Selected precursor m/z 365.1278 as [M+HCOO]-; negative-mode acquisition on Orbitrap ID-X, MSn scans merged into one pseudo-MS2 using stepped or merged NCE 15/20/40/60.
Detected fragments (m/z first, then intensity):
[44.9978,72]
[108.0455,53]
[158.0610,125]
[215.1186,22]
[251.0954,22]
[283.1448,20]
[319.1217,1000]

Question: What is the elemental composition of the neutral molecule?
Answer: C17H21ClN2O2
Question: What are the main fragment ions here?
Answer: 319.1217 C17H20ClN2O2-; 158.0610 C10H8NO-
Question: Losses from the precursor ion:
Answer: CH2O2 (formic acid from the adduct) to 319.1217
Question: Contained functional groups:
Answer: amide; benzene ring; aryl chloride
Question: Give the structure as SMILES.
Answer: O=C(NC1CCCCC1)c1cc(NC(=O)C2CC2)ccc1Cl
